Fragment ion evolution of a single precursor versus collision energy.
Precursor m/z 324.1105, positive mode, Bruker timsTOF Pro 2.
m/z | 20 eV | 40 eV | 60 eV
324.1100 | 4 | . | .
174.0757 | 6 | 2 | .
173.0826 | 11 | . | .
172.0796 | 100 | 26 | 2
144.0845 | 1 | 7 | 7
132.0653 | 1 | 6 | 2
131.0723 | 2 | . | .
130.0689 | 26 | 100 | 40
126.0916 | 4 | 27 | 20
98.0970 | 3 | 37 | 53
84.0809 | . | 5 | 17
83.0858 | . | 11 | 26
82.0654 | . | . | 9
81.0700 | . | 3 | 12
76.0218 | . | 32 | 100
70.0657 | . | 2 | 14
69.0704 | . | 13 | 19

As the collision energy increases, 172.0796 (C8H14NOS+) gives way to 76.0218 (C2H6NS+) as the dominant ion.
Question: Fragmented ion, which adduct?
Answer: [M+H]+
Question: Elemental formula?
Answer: C11H16F3N5OS
Question: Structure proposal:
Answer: C1C(C)CCCN1C(=O)CSc1nnnn1CC(F)(F)F
